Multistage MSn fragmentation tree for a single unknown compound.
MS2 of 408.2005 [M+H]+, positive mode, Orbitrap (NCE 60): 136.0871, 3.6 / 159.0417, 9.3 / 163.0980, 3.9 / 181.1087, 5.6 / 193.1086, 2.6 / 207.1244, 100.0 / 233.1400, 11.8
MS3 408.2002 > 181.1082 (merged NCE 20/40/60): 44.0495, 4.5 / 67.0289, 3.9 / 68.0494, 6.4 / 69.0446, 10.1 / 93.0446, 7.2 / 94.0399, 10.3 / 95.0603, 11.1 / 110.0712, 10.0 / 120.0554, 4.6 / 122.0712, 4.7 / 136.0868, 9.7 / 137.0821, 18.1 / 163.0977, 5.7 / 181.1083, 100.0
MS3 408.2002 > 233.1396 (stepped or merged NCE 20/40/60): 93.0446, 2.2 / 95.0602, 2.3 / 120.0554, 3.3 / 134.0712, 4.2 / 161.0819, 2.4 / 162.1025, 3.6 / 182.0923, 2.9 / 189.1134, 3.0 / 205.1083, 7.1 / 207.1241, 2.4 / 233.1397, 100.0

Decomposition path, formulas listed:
C20H25F3N5O+ -(C12H12F3N)-> C8H13N4O+
C20H25F3N5O+ -(C8H8F3N)-> C12H17N4O+
Anyone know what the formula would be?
C20H24F3N5O
What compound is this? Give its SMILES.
FC(F)(F)c1cccc(CN2CCN(c3nccc(N4CCOCC4)n3)CC2)c1
Common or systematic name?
4-[2-(4-{[3-(trifluoromethyl)phenyl]methyl}piperazin-1-yl)pyrimidin-4-yl]morpholine
